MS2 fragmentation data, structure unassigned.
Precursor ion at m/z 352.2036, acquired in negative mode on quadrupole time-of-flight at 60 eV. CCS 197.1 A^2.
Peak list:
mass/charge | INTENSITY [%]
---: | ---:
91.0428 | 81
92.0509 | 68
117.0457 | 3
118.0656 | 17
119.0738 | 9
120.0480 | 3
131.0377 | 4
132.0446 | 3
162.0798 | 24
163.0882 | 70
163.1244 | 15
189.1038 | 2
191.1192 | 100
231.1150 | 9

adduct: [M-H]-
neutral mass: 353.2103
fragments: 191.1192 C11H15N2O-, 163.0882 C9H11N2O-, 162.0798 C9H10N2O-, 92.0509 C6H6N-, 91.0428 C6H5N-
formula: C21H27N3O2
smiles: CCN(CC)C(=O)c1cccc(NC(=O)CNC(C)c2ccccc2)c1
name: N,N-diethyl-3-{2-[(1-phenylethyl)amino]acetamido}benzamide
